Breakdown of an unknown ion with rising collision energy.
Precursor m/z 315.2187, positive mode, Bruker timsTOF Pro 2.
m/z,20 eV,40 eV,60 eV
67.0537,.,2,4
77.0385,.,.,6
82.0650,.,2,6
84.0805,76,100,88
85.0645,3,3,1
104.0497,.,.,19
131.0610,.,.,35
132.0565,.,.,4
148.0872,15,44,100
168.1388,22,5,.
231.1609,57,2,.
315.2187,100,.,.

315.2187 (C18H27N4O+) rules the low-energy spectrum, and 148.0872 (C8H10N3+) rules the high-energy one.
{"adduct": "[M+H]+", "fragments": "231.1609 C13H19N4+, 168.1388 C10H18NO+, 148.0872 C8H10N3+, 131.0610 C8H7N2+, 104.0497 C7H6N+, 84.0805 C5H10N+", "formula": "C18H26N4O", "smiles": "Cc1cc(C)c(C#N)c(NC2CCN(C(=O)CC(C)C)CC2)n1"}
